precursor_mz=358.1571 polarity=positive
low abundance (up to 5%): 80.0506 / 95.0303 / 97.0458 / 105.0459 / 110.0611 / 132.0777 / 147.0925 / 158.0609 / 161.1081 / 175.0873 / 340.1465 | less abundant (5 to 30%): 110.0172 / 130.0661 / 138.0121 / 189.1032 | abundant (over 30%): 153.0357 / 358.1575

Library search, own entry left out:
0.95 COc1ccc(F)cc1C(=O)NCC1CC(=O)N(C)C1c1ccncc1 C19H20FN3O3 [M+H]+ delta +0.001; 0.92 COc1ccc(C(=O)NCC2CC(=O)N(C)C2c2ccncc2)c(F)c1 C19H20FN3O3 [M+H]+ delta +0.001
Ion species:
[M+H]+
Which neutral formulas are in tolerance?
C12H20FN9OS (+0.8 ppm), C19H20FN3O3 (+2.7 ppm), C11H24FN5O5S (+4.5 ppm), C15H24F4NO2P (+4.9 ppm), C9H21ClF5N7 (+8.7 ppm); 67 CHNOPSFCl formulas within 10 ppm
Which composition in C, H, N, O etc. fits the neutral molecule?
C19H20FN3O3
What's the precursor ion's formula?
C19H21FN3O3+
What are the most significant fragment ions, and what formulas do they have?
153.0357 C8H6FO2+
Present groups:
amide; lactam; methoxy; benzene ring; pyridine; aryl fluoride
Structure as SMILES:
c1cnccc1C1C(CNC(=O)c2c(F)cccc2OC)CC(=O)N1C
What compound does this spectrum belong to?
2-fluoro-6-methoxy-N-{[(2R,3S)-1-methyl-5-oxo-2-(pyridin-4-yl)pyrrolidin-3-yl]methyl}benzamide
Instrument:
Bruker timsTOF Pro 2
Collision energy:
stepped 20/40/60 eV
Collision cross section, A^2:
189.2
